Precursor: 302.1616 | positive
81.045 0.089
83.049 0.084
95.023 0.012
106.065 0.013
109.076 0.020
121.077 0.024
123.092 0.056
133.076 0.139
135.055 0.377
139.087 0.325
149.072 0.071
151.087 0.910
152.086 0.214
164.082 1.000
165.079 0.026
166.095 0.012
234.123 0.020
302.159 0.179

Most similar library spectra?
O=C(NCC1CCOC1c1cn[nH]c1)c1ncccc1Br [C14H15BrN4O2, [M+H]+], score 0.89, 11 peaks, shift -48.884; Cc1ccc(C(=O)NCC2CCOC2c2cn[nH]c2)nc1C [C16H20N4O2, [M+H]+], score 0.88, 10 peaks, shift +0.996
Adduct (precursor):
[M+H]+
Which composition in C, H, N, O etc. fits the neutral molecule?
C15H19N5O2
Q: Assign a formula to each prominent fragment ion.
164.082 C8H10N3O+; 151.087 C8H11N2O+; 135.055 C7H7N2O+
Tentative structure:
Cc1ncc(C(=O)NCC2CCOC2c2cn[nH]c2)c(C)n1
Which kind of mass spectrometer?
Bruker timsTOF Pro 2
Collision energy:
20 eV
CCS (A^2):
171.6
